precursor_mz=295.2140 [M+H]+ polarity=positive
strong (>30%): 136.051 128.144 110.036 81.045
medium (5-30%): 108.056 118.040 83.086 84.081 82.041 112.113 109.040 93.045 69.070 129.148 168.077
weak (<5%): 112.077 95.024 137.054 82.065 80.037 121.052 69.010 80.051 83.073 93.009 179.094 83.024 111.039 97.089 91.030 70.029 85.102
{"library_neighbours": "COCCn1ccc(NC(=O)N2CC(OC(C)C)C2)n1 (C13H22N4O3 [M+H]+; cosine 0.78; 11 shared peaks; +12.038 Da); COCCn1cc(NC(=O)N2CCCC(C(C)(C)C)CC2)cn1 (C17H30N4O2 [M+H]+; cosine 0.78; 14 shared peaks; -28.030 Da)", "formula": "C15H26N4O2", "fragments": "136.051 C6H6N3O+; 128.144 C8H18N+; 110.036 C4H4N3O+; 108.056 C5H6N3+; 81.045 C4H5N2+", "smiles": "COCCn1ccc(NC(=O)N2CCC(C(C)C)CC2)n1", "instrument": "Bruker timsTOF Pro 2", "collision_energy": "60 eV"}
